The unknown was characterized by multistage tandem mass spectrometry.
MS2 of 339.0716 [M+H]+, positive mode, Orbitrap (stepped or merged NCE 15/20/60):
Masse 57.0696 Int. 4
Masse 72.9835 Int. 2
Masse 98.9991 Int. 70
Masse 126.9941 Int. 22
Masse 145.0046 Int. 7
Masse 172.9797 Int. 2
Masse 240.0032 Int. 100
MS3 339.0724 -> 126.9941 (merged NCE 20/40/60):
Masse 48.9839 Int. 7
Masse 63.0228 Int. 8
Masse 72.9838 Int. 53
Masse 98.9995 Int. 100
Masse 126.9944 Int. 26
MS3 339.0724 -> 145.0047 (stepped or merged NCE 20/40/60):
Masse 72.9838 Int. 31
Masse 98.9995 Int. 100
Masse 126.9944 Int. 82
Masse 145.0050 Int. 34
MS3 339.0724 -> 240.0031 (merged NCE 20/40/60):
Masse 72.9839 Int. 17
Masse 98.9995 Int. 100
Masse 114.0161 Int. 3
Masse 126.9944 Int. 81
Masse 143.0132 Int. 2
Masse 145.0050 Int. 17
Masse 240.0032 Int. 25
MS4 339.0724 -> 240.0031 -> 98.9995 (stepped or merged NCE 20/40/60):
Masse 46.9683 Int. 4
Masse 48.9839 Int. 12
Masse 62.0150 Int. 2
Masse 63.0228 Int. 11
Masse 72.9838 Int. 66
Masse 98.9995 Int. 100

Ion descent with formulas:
C13H15ClF3N2O3+ -(C5H9NO)-> C8H6ClF3NO2+ -(C3H2F3NO2)-> C5H4Cl+
{"formula": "C13H14ClF3N2O3", "smiles": "O1c2ccc(Cl)cc2OC1(NC(=O)NC(C)CC)C(F)(F)F"}
